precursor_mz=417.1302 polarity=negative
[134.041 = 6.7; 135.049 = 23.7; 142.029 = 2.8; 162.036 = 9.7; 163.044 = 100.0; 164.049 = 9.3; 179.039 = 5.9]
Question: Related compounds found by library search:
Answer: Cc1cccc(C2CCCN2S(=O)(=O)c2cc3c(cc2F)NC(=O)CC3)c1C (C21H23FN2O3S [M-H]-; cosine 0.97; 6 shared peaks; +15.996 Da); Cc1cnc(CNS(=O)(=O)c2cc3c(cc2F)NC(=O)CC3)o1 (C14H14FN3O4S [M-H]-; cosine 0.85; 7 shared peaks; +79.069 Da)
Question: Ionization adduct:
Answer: [M-H]-
Question: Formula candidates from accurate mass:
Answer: C21H23FN2O4S (+2.9 ppm), C19H23N4O5P (-7.5 ppm), C10H24F5N6O2PS (+8.5 ppm); 204 CHNOPSFCl formulas within 10 ppm
Question: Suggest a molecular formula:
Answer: C21H23FN2O4S
Question: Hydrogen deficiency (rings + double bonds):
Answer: 11
Question: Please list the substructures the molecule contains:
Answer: lactam, sulfonamide, benzene ring, pyrrolidine, aryl fluoride
Question: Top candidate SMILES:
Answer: C1CCC(c2ccc(OCC)cc2)N1S(=O)(=O)c1cc2c(cc1F)NC(=O)CC2
Question: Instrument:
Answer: Bruker timsTOF Pro 2
Question: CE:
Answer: 60 eV
Question: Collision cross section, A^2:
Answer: 187.9
